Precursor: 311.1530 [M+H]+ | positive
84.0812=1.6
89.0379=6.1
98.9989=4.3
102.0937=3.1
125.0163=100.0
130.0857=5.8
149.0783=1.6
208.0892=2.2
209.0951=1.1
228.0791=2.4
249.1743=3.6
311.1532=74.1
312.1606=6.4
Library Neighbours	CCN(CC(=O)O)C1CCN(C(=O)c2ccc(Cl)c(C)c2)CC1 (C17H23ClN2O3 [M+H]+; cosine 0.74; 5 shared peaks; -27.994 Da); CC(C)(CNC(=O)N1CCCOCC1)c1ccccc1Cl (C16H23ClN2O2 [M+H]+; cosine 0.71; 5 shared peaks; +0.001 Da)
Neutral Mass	310.1448
Formula	C16H23ClN2O2
Fragments	130.0857 C6H12NO2+, 125.0163 C7H6Cl+, 89.0379 C7H5+
Diagnostic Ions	125.0163 = chlorobenzyl
Groups	carboxylic acid, tertiary amine, benzene ring, piperidine, aryl chloride
Smiles	CCN(CC(=O)O)C1CCN(Cc2ccc(Cl)cc2)CC1
Name	2-({1-[(4-chlorophenyl)methyl]piperidin-4-yl}(ethyl)amino)acetic acid
Instrument	Bruker timsTOF Pro 2
Collision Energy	20/40/60 eV combined
Ccs	176.6
